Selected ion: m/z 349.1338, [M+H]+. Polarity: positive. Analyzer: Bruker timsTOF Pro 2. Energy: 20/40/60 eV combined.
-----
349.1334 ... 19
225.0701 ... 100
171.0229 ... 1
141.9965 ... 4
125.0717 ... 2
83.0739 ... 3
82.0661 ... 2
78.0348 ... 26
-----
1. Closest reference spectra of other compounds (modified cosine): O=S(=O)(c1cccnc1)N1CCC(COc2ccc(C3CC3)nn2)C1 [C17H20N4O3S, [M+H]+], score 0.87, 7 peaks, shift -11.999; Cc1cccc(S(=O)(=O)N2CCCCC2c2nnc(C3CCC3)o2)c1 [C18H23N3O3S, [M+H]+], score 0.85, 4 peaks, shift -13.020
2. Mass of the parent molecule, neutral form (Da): 348.1256
3. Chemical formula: C16H20N4O3S
4. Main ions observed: 225.0701 C10H13N2O2S+; 141.9965 C5H4NO2S+; 78.0348 C5H4N+
5. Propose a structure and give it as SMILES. O=S(=O)(c1cccnc1)N1CCCCC1c1nnc(C2CCC2)o1
